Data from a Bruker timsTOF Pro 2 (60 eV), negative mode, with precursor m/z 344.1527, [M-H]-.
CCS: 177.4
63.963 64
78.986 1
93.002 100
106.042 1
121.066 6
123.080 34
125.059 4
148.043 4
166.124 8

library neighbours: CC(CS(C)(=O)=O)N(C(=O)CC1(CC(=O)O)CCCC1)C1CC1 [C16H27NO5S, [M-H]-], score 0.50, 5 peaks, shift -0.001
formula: C16H27NO5S
precursor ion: C16H26NO5S-
fragments: 166.124 C10H16NO-, 148.043 C5H10NO2S-, 125.059 C7H9O2-, 123.080 C8H11O-, 121.066 C8H9O-, 93.002 C2H5O2S-, 63.963 O2S-
smiles: CCS(=O)(=O)C1CCN(C(=O)CC2(CC(=O)O)CCCC2)CC1
